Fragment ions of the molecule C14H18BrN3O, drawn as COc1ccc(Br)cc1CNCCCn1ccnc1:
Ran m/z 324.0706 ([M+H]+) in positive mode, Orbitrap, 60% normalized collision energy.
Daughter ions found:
168.9649:100[C7H6Br+] 198.9755:91[C8H8BrO+] 92.0620:31[C7H8+] 196.9711:24 170.9807:19[C7H8Br+] 90.0464:16[C7H6+] 120.0571:12[C8H8O+] 186.9756:12[C7H8BrO+] 91.0542:10[C7H7+] 119.0492:4[C8H7O+] 184.9599:4[C7H6BrO+] 89.0386:4[C7H5+]
